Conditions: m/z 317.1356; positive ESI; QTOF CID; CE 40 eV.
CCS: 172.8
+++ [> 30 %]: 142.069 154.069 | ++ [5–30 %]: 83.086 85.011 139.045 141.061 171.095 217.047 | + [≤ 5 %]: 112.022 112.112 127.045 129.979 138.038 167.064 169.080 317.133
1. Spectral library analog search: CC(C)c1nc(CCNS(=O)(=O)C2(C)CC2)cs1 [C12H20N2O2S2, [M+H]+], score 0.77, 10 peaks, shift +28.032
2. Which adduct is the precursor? [M+H]+
3. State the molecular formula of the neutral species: C14H24N2O2S2
4. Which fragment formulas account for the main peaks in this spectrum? 217.047 C8H13N2OS2+, 171.095 C8H15N2S+, 154.069 C8H12NS+, 142.069 C7H12NS+, 141.061 C7H11NS+, 139.045 C7H9NS+, 85.011 C4H5S+, 83.086 C6H11+
5. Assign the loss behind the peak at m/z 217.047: C6H12O
6. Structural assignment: CC1CCC(S(=O)(=O)NCCc2csc(C(C)C)n2)C1
